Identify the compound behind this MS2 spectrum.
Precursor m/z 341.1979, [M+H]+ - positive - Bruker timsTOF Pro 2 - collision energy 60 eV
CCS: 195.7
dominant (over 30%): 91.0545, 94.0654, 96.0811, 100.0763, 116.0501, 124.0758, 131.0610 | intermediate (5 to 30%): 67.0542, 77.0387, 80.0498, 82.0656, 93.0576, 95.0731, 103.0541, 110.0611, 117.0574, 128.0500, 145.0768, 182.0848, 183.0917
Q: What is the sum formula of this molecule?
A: C19H24N4O2
Q: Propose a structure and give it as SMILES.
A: c1cc(CN2CCOCC2)cc(-c2noc(C34CCN(CC3)C4)n2)c1
